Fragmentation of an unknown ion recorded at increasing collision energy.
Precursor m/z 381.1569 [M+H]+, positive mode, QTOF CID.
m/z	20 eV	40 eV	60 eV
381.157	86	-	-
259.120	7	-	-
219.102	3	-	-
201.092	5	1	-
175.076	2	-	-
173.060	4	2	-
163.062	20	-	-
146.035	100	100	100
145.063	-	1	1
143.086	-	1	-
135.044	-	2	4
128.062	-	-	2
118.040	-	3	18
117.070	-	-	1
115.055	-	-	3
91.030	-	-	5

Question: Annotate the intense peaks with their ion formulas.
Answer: 163.062 C7H7N4O+, 146.035 C7H4N3O+, 118.040 C6H4N3+
Question: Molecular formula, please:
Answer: C20H20N4O4
Question: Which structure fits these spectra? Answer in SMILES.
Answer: O=C(NCC1(c2ccc3c(c2)OCO3)CCOCC1)c1cnn2cccnc12
